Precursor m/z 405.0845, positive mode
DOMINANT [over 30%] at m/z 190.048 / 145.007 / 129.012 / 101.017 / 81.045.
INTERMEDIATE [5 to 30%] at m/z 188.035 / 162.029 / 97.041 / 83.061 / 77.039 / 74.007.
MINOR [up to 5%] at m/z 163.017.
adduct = [M+H]+
formula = C15H15F3N4O4S
smiles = Cn1cnc(S(=O)(=O)NC2CCN(c3cccc(OC(F)(F)F)c3)C2=O)c1
instrument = Bruker timsTOF Pro 2
collision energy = 60 eV
ccs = 190.7
